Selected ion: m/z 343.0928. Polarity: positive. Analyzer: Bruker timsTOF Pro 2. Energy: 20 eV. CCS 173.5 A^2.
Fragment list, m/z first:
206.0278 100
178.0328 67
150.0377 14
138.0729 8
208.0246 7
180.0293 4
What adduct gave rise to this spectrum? [M+H]+. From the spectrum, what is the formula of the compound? C15H16F2N2O3S. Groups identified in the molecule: amide, lactam, thioether, benzene ring. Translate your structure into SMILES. O=C(CN1C(=O)CSc2ccccc21)N1CC(OCC(F)F)C1.
